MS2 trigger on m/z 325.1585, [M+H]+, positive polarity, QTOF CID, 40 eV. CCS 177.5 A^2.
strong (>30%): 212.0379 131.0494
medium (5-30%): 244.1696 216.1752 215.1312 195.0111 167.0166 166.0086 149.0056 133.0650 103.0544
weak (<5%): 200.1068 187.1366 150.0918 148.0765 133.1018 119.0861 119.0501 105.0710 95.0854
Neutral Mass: 324.1508
Precursor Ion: C16H25N2O3S+
Fragments: 212.0379 C9H10NO3S+, 195.0111 C9H7O3S+, 166.0086 C8H6O2S+, 131.0494 C9H7O+, 103.0544 C8H7+
Formula: C16H24N2O3S
Rdbe: 6
Groups: amide; sulfonamide; benzene ring; piperidine
Smiles: C(=O)(c1cc(S(N)(=O)=O)c(C)cc1C)N1CCCCC1CC
